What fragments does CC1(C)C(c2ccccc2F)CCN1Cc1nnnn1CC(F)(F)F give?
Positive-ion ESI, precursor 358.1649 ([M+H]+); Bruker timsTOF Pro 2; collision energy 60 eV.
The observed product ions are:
strong (>30%): 135.061 [C9H8F+] 109.046 [C7H6F+]
medium (5-30%): 115.055 [C9H7+] 149.077 [C10H10F+] 133.046 [C9H6F+] 150.073 [C9H9FN+] 177.108 [C12H14F+]
CCS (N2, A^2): 177.9
